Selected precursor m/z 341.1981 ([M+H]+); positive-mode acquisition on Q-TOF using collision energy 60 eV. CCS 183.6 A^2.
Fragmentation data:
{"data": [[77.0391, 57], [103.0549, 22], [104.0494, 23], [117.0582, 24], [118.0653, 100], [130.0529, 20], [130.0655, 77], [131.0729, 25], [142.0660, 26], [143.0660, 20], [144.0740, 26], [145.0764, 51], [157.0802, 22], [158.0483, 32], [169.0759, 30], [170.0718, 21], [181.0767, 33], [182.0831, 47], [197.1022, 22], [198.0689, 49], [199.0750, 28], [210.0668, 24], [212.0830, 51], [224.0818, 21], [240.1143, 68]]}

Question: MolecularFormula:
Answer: C19H24N4O2
Question: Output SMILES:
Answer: Cc1c(C2CC2)nn(-c2ccccc2)c1NC(=O)N1CCCC(O)C1
